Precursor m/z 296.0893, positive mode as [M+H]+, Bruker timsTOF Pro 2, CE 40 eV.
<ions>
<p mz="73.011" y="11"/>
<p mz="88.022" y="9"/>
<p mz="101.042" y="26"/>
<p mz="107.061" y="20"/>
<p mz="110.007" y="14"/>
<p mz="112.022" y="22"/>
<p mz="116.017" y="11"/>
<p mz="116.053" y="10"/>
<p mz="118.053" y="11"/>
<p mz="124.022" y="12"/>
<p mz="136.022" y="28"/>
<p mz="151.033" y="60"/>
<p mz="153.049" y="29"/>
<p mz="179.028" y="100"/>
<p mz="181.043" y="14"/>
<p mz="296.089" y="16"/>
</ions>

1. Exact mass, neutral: 295.0813
2. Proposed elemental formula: C13H17N3OS2
3. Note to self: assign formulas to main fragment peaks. 179.028 C8H7N2OS+, 153.049 C7H9N2S+, 151.033 C7H7N2S+, 136.022 C7H6NS+, 101.042 C5H9S+
4. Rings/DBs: 7
5. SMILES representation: c12sc(C(=O)N3CCCSCC3)cc1c(C)nn2C
